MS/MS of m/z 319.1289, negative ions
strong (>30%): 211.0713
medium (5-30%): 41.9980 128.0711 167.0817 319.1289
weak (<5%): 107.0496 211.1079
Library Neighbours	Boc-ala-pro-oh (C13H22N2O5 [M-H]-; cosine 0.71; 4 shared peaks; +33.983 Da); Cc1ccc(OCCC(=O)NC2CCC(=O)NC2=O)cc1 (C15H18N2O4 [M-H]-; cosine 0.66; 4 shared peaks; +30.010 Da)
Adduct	[M-H]-
Candidate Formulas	C13H24ClF3O3 (-1.3 ppm), C9H17FN8O4 (+1.6 ppm), C16H20N2O5 (-3.3 ppm), C15H26FO2PS (-4.2 ppm), C14H19F3N2O3 (+4.4 ppm); 23 CHNOPSFCl formulas within 5 ppm
Formula	C16H20N2O5
Fragments	211.0713 C9H11N2O4-, 167.0817 C8H11N2O2-, 128.0711 C6H10NO2-, 41.9980 CNO-
Diagnostic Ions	41.9980 = cyanate
Groups	carboxylic acid, amide, carbamate, benzene ring, pyrrolidine
Smiles	CC1(C(=O)O)CCCN1C(=O)CNC(=O)OCc1ccccc1
Instrument	Orbitrap ID-X
Collision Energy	NCE 20
